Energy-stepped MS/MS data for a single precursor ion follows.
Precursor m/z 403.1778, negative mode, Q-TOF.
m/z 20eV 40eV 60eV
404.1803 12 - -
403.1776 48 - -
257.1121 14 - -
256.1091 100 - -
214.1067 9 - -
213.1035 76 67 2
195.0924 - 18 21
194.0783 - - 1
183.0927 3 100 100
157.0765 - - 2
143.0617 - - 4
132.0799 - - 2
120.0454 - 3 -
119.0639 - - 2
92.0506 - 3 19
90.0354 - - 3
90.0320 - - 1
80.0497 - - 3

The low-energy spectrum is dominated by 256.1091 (C14H14N3O2-), the high-energy spectrum by 183.0927 (C12H11N2-).
Which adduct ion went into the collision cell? [M-H]-
Formula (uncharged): C23H24N4O3
Resolved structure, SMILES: CC(=O)Nc1ccc(CNC(=O)C2CCOC2c2cnn(-c3ccccc3)c2)cc1
